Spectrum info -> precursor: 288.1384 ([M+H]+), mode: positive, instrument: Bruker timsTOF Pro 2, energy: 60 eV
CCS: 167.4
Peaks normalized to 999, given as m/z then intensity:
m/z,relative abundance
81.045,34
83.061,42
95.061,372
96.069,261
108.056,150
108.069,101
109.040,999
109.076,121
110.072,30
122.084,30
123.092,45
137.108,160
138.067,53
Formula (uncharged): C12H21N3O3S
SMILES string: CCn1nc(C)cc1C(=O)NC(C)CS(=O)(=O)CC
